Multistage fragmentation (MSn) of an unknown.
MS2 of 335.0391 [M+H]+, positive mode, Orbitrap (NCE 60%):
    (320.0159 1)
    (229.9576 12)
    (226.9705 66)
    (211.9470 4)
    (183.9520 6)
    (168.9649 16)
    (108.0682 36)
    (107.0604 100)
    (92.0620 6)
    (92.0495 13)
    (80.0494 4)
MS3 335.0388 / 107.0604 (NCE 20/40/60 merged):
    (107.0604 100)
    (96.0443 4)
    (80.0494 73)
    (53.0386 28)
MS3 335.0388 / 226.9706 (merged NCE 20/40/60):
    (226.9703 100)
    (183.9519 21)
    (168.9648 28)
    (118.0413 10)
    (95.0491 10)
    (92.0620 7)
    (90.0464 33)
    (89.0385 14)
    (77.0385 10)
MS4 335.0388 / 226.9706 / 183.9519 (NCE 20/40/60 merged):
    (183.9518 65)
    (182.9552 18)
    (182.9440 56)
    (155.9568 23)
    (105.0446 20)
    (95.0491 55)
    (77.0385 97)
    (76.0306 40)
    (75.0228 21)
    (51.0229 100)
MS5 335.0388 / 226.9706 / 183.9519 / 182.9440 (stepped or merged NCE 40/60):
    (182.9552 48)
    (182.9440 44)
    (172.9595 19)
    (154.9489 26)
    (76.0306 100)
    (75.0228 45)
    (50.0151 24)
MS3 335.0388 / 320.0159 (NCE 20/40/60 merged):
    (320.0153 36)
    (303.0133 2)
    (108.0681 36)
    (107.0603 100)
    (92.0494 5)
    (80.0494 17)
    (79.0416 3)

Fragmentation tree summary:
C15H16BrN2O2+, minus C9H9BrO2 gives C6H7N2+
C15H16BrN2O2+, minus C6H8N2 gives C9H8BrO2+, minus C2H3O gives C7H5BrO+, minus H gives C7H4BrO+
C15H16BrN2O2+, minus CH3 gives C14H13BrN2O2+
FORMULA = C15H15BrN2O2
SMILES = COc1c(C)cc(Br)cc1C(=O)NCc1cccnc1
NAME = 5-bromo-2-methoxy-3-methyl-N-(3-pyridinylmethyl)benzamide
